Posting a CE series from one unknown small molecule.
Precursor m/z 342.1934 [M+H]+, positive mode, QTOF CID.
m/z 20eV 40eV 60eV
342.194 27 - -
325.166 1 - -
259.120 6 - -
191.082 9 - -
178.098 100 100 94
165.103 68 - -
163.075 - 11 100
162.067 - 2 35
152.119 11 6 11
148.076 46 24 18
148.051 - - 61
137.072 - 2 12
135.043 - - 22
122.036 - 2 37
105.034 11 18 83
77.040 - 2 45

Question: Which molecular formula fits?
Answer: C18H23N5O2
Question: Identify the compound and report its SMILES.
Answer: CC(C)(C)c1ncc(NC(=O)NCCNC(=O)c2ccccc2)cn1
